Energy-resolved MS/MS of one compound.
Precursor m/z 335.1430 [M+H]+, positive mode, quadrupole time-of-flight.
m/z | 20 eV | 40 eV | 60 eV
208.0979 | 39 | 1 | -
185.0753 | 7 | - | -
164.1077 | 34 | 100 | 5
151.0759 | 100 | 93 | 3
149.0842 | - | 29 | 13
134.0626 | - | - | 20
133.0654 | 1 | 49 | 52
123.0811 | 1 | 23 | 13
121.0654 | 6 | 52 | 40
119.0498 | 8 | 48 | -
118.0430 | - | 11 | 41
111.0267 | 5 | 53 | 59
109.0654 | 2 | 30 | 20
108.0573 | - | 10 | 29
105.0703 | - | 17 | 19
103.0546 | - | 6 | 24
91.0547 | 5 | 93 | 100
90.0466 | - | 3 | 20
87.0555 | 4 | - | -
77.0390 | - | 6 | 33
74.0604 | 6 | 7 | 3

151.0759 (C9H11O2+) rules the low-energy spectrum, and 91.0547 (C7H7+) rules the high-energy one.
Neutral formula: C17H22N2O3S. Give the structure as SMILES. COc1ccc(C(CO)N(C)C(=O)NCc2ccc(C)s2)cc1.
